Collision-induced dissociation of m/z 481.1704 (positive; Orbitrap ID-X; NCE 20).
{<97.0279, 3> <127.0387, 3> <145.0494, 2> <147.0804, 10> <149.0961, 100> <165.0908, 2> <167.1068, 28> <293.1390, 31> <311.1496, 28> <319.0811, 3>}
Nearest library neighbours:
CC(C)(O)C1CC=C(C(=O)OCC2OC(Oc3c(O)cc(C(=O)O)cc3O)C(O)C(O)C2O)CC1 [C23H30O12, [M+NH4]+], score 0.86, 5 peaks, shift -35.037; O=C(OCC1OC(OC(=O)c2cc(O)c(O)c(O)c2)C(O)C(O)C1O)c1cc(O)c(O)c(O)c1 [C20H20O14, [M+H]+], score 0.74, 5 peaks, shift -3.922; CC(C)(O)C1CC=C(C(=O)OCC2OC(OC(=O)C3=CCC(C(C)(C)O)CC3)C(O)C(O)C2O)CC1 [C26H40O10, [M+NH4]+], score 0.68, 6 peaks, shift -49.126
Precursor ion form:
[M+H-H2O]+
Candidate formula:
C23H30O12
Assign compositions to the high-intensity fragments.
311.1496 C16H23O6+, 293.1390 C16H21O5+, 167.1068 C10H15O2+, 149.0961 C10H13O+, 147.0804 C10H11O+
Pathway/superclass/class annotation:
Shikimates and Phenylpropanoids / Phenolic acids (C6-C1)
Which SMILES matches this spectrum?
CC(C)(O)C1CC=C(C(=O)OCC2OC(Oc3cc(C(=O)O)cc(O)c3O)C(O)C(O)C2O)CC1
Common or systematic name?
cypellocarpin A
Which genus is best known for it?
Eucalyptus
